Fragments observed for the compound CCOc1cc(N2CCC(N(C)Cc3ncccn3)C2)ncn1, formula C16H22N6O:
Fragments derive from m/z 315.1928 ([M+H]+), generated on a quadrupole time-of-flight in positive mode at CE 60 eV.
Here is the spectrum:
-----
| 68.013 | 42 |,
| 68.050 | 27 | = C4H6N+,
| 70.065 | 100 | = C4H8N+,
| 81.045 | 36 | = C4H5N2+,
| 92.049 | 41 | = C6H6N+,
| 93.045 | 16 | = C5H5N2+,
| 94.052 | 9 | = C5H6N2+,
| 94.066 | 10 | = C6H8N+,
| 95.024 | 61 | = C4H3N2O+,
| 95.060 | 14 | = C5H7N2+,
| 107.060 | 16 | = C6H7N2+,
| 109.040 | 18 | = C5H5N2O+,
| 120.045 | 71 |,
| 122.048 | 13 |,
| 123.055 | 29 | = C6H7N2O+,
| 124.051 | 25 | = C5H6N3O+,
| 136.051 | 26 | = C6H6N3O+,
| 137.072 | 18 | = C7H9N2O+,
| 150.067 | 19 | = C7H8N3O+,
| 164.082 | 76 | = C8H10N3O+
-----
CCS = 174.5
